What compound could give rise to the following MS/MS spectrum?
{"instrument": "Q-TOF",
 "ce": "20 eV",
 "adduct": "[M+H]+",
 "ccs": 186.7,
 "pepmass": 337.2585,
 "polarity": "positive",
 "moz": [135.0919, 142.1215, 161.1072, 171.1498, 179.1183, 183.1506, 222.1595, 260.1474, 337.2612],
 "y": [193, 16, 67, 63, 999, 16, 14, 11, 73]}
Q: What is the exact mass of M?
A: 336.2525
Q: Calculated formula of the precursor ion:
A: C18H33N4O2+
Q: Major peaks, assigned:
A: 179.1183 C10H15N2O+; 161.1072 C10H13N2+; 135.0919 C8H11N2+
Q: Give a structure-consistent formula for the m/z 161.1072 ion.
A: C10H13N2+
Q: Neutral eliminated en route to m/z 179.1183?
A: C8H18N2O
Q: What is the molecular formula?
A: C18H32N4O2
Q: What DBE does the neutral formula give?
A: 5
Q: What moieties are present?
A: secondary amine; tertiary amine; morpholine; pyrazole
Q: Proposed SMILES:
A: Cn1cc(C2OCCCC2CNCCN2CCOC(C)(C)C2)cn1
